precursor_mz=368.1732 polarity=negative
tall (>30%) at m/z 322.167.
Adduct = [M+HCOO]-
Neutral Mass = 323.1746
Candidate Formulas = C18H21N5O (+1.2 ppm), C10H22F5N5O (+1.7 ppm), C18H29NS2 (+2.6 ppm), C16H26N3O2P (-3.9 ppm); 10 CHNOPSFCl formulas within 5 ppm
Formula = C18H21N5O
Fragments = 322.167 C18H20N5O-
Neutral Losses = CH2O2 (formic acid from the adduct) to 322.167
Rdbe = 11
Smiles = c1c(NC(=O)C(CC(C)C)n2cccc2)cccc1-c1ncn[nH]1
Instrument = Orbitrap ID-X
Collision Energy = NCE 20%
